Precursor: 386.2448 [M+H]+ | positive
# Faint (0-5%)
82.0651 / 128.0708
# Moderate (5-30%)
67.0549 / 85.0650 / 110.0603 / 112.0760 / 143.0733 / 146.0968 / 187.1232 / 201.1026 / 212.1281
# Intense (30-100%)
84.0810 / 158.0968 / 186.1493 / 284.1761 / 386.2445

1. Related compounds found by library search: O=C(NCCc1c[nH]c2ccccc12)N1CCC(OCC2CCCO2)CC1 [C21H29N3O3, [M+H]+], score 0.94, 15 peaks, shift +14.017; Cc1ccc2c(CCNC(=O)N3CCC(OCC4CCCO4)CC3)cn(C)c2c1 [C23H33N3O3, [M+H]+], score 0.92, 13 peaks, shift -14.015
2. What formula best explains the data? C22H31N3O3
3. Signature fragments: 84.0810 = tetrahydropyridinium (piperidine type)
4. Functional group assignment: urea, benzene ring, indole, piperidine
5. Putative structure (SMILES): Cc1cccc2[nH]cc(CCNC(=O)N3CCC(OCC4CCCO4)CC3)c12
6. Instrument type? Bruker timsTOF Pro 2
7. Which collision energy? stepped 20/40/60 eV
8. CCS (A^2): 187.5
